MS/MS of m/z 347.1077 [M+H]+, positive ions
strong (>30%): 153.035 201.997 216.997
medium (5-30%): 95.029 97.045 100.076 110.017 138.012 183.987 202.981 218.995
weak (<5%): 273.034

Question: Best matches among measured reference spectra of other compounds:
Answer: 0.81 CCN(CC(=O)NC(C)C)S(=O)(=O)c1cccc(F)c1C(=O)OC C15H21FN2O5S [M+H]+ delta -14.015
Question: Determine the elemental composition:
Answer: C14H19FN2O5S
Question: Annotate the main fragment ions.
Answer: 216.997 C8H6FO4S+, 201.997 C7H5FNO3S+, 153.035 C8H6FO2+
Question: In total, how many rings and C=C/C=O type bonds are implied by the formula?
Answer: 6
Question: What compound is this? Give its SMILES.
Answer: COC(=O)c1ccc(F)cc1S(=O)(=O)N(C)CC(=O)NC(C)C
Question: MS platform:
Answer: Bruker timsTOF Pro 2
Question: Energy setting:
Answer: 40 eV
Question: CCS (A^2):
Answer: 173.0
